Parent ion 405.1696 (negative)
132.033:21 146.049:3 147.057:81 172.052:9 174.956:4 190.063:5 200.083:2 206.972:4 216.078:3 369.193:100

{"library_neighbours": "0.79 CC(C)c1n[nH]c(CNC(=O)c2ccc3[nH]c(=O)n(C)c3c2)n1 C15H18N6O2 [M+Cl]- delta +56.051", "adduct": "[M+Cl]-", "candidate_formulas": "C20H26N4O3 (-0.8 ppm), C15H29F3N4OS (-3.3 ppm), C13H31FN6OS2 (+4.6 ppm); 26 CHNOPSFCl formulas within 5 ppm", "formula": "C20H26N4O3", "rdbe": "10", "smiles": "Cn1c(=O)[nH]c2ccc(C(=O)NC3CCN(C(=O)C4CCCCC4)C3)cc21", "instrument": "Orbitrap ID-X, MSn scans merged into one pseudo-MS2", "collision_energy": "merged NCE 15/20/40/60"}
